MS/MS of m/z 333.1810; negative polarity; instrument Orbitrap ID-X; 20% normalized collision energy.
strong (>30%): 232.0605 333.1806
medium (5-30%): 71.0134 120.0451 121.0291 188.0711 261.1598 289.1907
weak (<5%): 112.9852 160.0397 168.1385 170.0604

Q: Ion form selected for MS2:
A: [M-H]-
Q: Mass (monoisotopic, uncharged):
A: 334.1893
Q: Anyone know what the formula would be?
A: C18H26N2O4
Q: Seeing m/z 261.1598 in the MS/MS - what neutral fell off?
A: C3H4O2
Q: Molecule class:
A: Carboxylic acids and derivatives / Amino acids, peptides, and analogues
Q: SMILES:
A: CCCN(CCC)C(=O)C(CCC(=O)O)NC(=O)c1ccccc1
Q: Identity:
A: proglumide
